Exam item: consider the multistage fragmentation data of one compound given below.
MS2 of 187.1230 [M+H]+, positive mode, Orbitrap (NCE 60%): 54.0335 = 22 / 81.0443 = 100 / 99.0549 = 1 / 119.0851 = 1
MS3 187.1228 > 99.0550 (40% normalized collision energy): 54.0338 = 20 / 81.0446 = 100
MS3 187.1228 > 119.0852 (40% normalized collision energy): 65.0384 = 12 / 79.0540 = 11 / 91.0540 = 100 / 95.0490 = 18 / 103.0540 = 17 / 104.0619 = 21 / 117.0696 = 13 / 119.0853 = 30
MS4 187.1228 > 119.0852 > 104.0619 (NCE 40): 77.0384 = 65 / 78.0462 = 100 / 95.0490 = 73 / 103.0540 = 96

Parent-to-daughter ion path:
C12H15N2+ -(C3H4N2)-> C9H11+ -(CH3)-> C8H8+
Formula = C12H14N2
Class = Benzenoids > Benzene and substituted derivatives > Xylenes
Smiles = c1ncc(Cc2cccc(C)c2C)[nH]1
Name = Detomidine
